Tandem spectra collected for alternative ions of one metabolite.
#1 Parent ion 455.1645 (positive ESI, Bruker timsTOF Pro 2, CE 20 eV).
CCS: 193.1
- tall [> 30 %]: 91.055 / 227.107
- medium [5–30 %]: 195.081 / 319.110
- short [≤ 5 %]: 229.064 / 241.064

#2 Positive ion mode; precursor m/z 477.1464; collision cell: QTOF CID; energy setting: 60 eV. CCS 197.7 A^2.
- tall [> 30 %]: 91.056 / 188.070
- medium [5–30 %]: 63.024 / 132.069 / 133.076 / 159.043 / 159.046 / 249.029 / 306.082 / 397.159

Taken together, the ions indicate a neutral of 454.1572 from 455.1645 as [M+H]+, 454.1572 from 477.1464 as [M+Na]+.
{"formula": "C24H26N2O5S", "fragments": "from the [M+Na]+ precursor, 397.159 C22H25N2O3S+, 188.070 C11H10NO2+, 133.076 C8H9N2+, 132.069 C8H8N2+, 91.056 C7H7+", "smiles": "COc1cc(CN(C)C(=O)c2ccccc2NS(C)(=O)=O)ccc1OCc1ccccc1"}
